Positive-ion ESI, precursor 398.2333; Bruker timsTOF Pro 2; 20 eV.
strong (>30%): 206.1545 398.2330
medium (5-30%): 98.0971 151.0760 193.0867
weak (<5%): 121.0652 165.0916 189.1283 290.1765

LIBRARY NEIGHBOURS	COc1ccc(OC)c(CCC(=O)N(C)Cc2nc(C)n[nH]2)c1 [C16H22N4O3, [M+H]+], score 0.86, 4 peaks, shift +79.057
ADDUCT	[M+H]+
FORMULA	C24H31NO4
RDBE	10
GROUPS	amide; methoxy; benzene ring
NAME	3-(2,5-dimethoxyphenyl)-1-[2-(4-methoxyphenyl)azepan-1-yl]propan-1-one
SMILES	COc1ccc(C2CCCCCN2C(=O)CCc2cc(OC)ccc2OC)cc1
